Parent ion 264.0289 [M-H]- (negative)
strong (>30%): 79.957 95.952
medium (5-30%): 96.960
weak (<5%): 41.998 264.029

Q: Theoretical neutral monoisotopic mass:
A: 265.0369
Q: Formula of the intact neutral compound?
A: C7H11N3O6S
Q: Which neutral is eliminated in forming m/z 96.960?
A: C7H9N3O2
Q: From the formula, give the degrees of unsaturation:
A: 4
Q: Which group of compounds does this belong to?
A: Organic acids and derivatives > Carboxylic acids and derivatives > Amino acids, peptides, and analogues
Q: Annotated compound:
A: Avibactam
Q: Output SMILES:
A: NC(=O)C1CCC2CN1C(=O)N2OS(=O)(=O)O
Q: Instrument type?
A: Orbitrap ID-X
Q: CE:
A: NCE 45
